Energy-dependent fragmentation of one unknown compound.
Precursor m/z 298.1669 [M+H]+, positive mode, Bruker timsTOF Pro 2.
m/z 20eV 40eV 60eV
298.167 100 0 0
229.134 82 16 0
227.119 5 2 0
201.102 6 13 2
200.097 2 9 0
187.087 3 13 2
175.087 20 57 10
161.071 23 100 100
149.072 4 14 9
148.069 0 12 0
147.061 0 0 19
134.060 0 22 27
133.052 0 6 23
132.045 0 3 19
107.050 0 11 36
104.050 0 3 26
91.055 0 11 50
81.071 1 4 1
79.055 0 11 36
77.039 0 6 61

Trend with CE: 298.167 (C16H20N5O+) dominant early, 161.071 (C9H9N2O+) dominant late.
- Main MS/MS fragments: 229.134 C14H17N2O+, 201.102 C12H13N2O+, 187.087 C11H11N2O+, 175.087 C10H11N2O+, 161.071 C9H9N2O+, 149.072 C8H9N2O+, 134.060 C8H8NO+, 132.045 C8H6NO+
- From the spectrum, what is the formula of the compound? C16H19N5O
- Deduced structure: N1(c2nc3cc(C)ccc3o2)CCC(Cn2ccnn2)CC1
- What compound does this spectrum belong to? 5-methyl-2-{4-[(1H-1,2,3-triazol-1-yl)methyl]piperidin-1-yl}-1,3-benzoxazole
